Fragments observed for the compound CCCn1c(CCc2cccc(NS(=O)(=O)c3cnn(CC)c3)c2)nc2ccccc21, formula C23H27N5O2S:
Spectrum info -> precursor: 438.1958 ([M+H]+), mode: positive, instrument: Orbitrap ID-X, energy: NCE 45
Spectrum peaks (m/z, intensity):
tall (> 30 %):
85.064, 133.088, 159.091, 202.086, 205.043, 236.118, 237.105, 237.126, 250.134, 264.149, 289.101
medium (5–30 %):
67.054, 110.023, 147.091, 148.075, 153.048, 182.081, 233.038, 254.067, 278.165
